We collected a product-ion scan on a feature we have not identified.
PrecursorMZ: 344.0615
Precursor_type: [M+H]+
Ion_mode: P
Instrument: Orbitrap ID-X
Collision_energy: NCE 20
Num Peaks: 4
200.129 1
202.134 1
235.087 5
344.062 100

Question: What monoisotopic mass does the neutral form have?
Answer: 343.0545
Question: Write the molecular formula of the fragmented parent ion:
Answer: C13H19IN3+
Question: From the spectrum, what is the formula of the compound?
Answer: C13H18IN3
Question: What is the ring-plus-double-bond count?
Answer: 6
Question: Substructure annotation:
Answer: pyrazole, pyrimidine
Question: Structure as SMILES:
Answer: C(C)C(CC)c1cc(C)nc2c(I)c(C)nn12
